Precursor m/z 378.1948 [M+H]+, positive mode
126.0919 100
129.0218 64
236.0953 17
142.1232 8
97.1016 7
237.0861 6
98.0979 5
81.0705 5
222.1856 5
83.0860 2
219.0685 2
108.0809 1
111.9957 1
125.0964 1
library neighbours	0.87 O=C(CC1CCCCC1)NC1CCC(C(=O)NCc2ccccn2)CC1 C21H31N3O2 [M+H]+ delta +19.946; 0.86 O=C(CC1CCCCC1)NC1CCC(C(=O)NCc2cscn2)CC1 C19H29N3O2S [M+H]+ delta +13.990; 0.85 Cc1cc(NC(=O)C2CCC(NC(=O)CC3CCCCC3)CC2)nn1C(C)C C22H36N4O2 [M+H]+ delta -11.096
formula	C20H28ClN3O2
fragments	236.0953 C12H15ClN3+, 129.0218 C5H6ClN2+, 126.0919 C7H12NO+
smiles	O=C(CC1CCCCC1)NC1CCC(C(=O)Nc2ncccc2Cl)CC1
instrument	Bruker timsTOF Pro 2
collision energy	40 eV
ccs	192.5
